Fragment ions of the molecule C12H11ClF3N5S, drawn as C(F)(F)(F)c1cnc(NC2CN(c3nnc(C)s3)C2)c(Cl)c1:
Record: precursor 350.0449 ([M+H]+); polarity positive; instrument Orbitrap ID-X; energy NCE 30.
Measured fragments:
• (42.0339,30) C2H4N+
• (54.0338,111) C3H4N+
• (95.0602,507)
• (113.0167,21) C4H5N2S+
• (154.0431,1000) C6H8N3S+
• (235.0245,733) C9H7ClF3N2+
• (350.0442,285) C12H12ClF3N5S+
